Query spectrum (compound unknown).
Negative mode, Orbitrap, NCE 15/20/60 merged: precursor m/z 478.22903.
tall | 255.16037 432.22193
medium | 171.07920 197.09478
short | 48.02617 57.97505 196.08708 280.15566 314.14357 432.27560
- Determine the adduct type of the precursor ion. [M+HCOO]-
- Neutral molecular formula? C25H31N5S
- Translate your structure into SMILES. Cc1cc(N2CCN(C)CC2)nc2ccc(NC(=S)NCCc3cccc(C)c3)cc12
- Identified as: 3-[4-METHYL-2-(4-METHYLPIPERAZIN-1-YL)QUINOLIN-6-YL]-1-[2-(3-METHYLPHENYL)ETHYL]THIOUREA
